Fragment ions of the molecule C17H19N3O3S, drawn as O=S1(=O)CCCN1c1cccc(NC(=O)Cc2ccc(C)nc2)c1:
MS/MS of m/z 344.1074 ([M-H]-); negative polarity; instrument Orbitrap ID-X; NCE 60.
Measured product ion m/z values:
Big peaks, above 30% of base peak: 106.0664 | Mid-size peaks, 5-30%: 63.9623 / 90.9860 / 132.0458
